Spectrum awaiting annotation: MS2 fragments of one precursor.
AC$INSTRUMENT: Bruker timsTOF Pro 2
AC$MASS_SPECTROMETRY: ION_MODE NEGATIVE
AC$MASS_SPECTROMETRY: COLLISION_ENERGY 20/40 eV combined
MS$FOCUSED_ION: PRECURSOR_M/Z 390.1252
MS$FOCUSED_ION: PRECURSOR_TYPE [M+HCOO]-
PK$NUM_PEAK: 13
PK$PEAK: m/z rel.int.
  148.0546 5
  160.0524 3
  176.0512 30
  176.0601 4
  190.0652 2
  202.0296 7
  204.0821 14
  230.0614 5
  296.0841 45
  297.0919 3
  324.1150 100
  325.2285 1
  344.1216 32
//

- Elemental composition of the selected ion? C19H18F2N3O4-
- What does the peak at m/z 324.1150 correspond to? C18H15FN3O2-
- Molecular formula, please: C18H17F2N3O2
- how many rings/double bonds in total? 11
- Groups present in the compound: amide, benzene ring, pyridine, aryl fluoride
- Give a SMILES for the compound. c1ncccc1NC(=O)CNC(=O)C1(c2ccc(F)cc2F)CCC1
